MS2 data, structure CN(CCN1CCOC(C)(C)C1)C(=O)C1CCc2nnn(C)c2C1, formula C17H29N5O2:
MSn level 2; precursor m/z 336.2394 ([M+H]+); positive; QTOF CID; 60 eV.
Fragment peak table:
mid-size peaks (5-30%): 136.0880 [C7H10N3+] 93.0580 [C6H7N+] 86.0605 [C4H8NO+] 79.0543 [C6H7+] 77.0384
big peaks (30-100%): 138.0919 [C8H12NO+] 112.0763 [C6H10NO+] 108.0813 [C7H10N+]
